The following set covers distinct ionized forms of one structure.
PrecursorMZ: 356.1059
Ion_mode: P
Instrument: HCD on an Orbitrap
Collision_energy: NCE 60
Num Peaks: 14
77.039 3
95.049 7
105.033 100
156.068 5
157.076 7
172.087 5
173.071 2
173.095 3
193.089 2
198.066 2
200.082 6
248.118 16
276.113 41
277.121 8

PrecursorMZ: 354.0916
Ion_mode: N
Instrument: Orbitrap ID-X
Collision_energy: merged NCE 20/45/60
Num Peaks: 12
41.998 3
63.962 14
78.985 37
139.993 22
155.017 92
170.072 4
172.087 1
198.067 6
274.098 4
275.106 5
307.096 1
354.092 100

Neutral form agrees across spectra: 355.0986 from 356.1059 as [M+H]+, 355.0989 from 354.0916 as [M-H]-.
- What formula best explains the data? C18H17N3O3S
- Annotate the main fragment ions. from the [M+H]+ precursor, 277.121 C17H15N3O+; 276.113 C17H14N3O+; 248.118 C16H14N3+; 157.076 C10H9N2+; 105.033 C7H5O+
- What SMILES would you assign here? Cn1ccnc1-c1cccc(NC(=O)c2ccc(S(C)(=O)=O)cc2)c1
